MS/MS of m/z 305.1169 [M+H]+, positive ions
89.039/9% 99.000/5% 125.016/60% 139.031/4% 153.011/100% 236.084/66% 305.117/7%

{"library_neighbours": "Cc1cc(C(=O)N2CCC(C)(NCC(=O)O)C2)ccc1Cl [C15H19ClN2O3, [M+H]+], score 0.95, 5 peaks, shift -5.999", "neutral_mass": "304.1091", "candidate_formulas": "C18H18F2S (-0.3 ppm), C15H17ClN4O (+1.8 ppm), C8H19F2N4O4P (-5.2 ppm), C8H13F5N6O (+8.3 ppm), C16H20N2S2 (+9.3 ppm); 53 CHNOPSFCl formulas within 10 ppm", "formula": "C15H17ClN4O", "fragments": "236.084 C13H15ClNO+, 153.011 C8H6ClO+, 125.016 C7H6Cl+, 89.039 C7H5+", "rdbe": "9", "groups": "amide, benzene ring, piperidine, aryl chloride", "smiles": "Cc1cc(Cl)cc(C(=O)N2CCC(n3ccnn3)CC2)c1", "name": "1-(3-chloro-5-methylbenzoyl)-4-(1H-1,2,3-triazol-1-yl)piperidine", "instrument": "Bruker timsTOF Pro 2", "collision_energy": "stepped 20/40/60 eV", "ccs": "170.4"}
